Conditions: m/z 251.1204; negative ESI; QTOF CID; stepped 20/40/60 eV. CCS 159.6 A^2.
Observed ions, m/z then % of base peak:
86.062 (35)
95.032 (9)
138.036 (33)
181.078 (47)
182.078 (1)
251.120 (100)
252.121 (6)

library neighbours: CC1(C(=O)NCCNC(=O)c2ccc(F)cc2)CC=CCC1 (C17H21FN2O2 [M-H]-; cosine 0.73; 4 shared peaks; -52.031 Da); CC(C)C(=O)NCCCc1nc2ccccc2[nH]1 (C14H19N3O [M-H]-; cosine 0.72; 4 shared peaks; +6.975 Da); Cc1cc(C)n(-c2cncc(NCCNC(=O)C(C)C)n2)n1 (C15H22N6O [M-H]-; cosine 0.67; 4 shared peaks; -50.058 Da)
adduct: [M-H]-
formula: C13H17FN2O2
rdbe: 6
smiles: CC(C)C(=O)NCCNC(=O)c1ccc(F)cc1
